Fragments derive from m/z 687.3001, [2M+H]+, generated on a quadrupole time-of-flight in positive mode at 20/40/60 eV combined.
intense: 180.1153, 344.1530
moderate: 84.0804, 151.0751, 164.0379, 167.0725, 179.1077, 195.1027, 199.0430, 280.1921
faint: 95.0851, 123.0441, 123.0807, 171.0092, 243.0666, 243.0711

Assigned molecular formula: C16H25NO5S
Annotated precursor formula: C32H51N2O10S2+
Determine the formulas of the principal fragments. 344.1530 C16H26NO5S+; 199.0430 C9H11O3S+; 180.1153 C11H16O2+; 179.1077 C11H15O2+; 164.0379 C5H10NO3S+; 151.0751 C9H11O2+; 123.0807 C8H11O+; 84.0804 C5H10N+
Groups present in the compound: sulfonamide; benzene ring
Molecular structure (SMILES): CCOc1cc(S(=O)(=O)NCC2CCCO2)c(OCC)cc1C
